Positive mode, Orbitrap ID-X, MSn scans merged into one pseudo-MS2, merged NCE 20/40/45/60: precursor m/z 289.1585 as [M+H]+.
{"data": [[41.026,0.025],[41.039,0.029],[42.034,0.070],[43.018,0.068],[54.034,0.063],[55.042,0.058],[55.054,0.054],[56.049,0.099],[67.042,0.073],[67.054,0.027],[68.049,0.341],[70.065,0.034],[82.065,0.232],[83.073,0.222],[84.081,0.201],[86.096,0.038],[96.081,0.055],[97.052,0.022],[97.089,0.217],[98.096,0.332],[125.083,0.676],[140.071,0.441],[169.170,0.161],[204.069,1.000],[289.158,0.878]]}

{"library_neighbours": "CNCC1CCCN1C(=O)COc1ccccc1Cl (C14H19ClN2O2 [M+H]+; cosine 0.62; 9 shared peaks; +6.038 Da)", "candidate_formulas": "C21H20O (-0.7 ppm), C13H24N2O3S (+1.6 ppm), C16H20F4 (+3.9 ppm), C14H17FN6 (+4.7 ppm); 9 CHNOPSFCl formulas within 5 ppm", "formula": "C13H24N2O3S", "precursor_ion": "C13H25N2O3S+", "diagnostic_ions": "84.081 = tetrahydropyridinium (piperidine type)", "smiles": "C(C1CCCN1C(=O)CS(C)(=O)=O)N1CCCCC1"}
